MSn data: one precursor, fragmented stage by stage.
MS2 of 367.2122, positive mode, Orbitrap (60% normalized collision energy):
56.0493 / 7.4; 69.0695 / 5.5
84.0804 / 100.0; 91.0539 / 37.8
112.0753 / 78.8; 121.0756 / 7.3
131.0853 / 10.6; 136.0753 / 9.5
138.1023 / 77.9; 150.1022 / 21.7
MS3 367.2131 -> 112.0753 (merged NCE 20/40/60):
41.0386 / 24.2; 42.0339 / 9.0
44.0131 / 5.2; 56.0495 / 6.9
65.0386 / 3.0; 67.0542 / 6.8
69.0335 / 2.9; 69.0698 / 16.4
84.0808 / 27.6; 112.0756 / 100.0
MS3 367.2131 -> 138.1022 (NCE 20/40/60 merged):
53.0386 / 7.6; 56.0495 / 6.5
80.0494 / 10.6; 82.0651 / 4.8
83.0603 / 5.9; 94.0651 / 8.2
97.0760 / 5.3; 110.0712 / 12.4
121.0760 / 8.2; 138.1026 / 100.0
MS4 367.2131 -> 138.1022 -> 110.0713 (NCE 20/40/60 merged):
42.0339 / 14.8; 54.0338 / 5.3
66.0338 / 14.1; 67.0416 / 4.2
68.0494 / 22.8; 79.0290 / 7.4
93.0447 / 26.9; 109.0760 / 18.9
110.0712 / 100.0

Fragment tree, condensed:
C21H27N4O2+ -(C15H17N3O)-> C6H10NO+
C21H27N4O2+ -(C14H15NO2)-> C7H12N3+ -(C2H4)-> C5H8N3+
Adduct: [M+H]+
Formula: C21H26N4O2
Smiles: Cn1nc2c(c1NC(=O)C1CCCN(C(=O)Cc3ccccc3)C1)CCC2
